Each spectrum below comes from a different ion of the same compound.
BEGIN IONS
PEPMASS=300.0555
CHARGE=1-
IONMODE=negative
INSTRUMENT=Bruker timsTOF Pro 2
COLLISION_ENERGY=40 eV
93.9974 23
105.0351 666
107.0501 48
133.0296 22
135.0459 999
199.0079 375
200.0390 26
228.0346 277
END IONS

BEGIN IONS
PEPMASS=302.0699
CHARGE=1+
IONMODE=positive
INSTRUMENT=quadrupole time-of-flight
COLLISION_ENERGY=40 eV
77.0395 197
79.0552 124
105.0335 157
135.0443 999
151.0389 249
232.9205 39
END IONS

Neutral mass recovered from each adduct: 301.0628 from 300.0555 as [M-H]-; 301.0626 from 302.0699 as [M+H]+.
{"formula": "C12H15NO6S", "fragments": "from the [M+H]+ precursor, 135.0443 C8H7O2+, 105.0335 C7H5O+, 79.0552 C6H7+, 77.0395 C6H5+", "smiles": "Cc1cc2c(cc1S(=O)(=O)N(C)C(C)C(=O)O)OCO2", "name": "2-(N-methyl-6-methyl-1,3-dioxaindane-5-sulfonamido)propanoic acid"}
